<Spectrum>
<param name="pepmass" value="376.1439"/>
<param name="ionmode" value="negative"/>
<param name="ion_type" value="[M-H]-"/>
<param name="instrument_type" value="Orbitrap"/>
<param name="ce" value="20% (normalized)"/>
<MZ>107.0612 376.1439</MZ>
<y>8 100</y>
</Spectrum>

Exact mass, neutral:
377.1522
Neutral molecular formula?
C17H23N5O3S
Give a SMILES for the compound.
CCn1cnc(S(=O)(=O)N2CCC(C(=O)Nc3ncccc3C)CC2)c1
